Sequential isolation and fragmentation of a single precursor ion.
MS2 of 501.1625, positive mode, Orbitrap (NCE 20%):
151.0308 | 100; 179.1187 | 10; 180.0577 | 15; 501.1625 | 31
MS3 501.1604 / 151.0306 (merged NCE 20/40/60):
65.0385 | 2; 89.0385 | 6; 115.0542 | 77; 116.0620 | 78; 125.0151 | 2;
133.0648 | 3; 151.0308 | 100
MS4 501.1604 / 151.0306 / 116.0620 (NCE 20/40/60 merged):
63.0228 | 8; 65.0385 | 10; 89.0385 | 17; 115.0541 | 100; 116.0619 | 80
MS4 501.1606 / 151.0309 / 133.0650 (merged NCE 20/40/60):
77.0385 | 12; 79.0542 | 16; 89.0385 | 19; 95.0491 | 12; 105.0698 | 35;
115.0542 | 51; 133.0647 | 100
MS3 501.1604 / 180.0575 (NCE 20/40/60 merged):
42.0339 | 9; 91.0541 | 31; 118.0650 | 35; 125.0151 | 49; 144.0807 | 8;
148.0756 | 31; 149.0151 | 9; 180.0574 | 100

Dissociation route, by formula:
C26H30ClN2O4S+, minus C17H22N2O4S gives C9H8Cl+, minus Cl gives C9H8+
C26H30ClN2O4S+, minus C16H19NO4S gives C10H11ClN+
Question: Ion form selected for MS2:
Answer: [M+H]+
Question: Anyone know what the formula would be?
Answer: C26H29ClN2O4S
Question: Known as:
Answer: kn-93
Question: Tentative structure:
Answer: C(=Cc1ccc(Cl)cc1)CN(C)Cc1ccccc1N(CCO)S(=O)(=O)c1ccc(OC)cc1
